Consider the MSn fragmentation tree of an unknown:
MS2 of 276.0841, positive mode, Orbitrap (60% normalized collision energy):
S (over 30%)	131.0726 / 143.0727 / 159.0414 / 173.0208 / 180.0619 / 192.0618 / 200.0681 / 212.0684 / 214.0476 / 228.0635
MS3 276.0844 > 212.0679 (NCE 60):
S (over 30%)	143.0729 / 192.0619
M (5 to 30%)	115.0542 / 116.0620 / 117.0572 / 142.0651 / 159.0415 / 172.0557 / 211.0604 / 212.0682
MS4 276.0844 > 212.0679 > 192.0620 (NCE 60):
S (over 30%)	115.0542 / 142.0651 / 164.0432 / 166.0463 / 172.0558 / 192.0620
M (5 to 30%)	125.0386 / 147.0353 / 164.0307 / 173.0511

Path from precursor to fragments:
C12H13F3NO3+ -(CH4O3)-> C11H9F3N+ -(FH)-> C11H8F2N+
Adduct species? [M+H]+
Which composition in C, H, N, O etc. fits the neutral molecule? C12H12F3NO3
Canonical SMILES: O=C(O)c1cc(C(F)(F)F)ccc1N1CCOCC1
